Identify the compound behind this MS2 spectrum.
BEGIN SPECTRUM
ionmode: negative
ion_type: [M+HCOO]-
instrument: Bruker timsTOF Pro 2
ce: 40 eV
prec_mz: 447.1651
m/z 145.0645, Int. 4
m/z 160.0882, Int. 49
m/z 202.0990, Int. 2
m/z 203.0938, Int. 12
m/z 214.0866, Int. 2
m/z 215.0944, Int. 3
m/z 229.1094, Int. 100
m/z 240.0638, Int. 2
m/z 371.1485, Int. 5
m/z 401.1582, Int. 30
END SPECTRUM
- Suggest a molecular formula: C21H21F3N4O
- Which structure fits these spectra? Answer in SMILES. Cc1nc2c(cc1C(=O)NC1CC(c3ccc(C(F)(F)F)cc3)C1)c(C)nn2C
- Name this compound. 1,3,6-trimethyl-N-[(1r,3r)-3-[4-(trifluoromethyl)phenyl]cyclobutyl]-1H-pyrazolo[3,4-b]pyridine-5-carboxamide
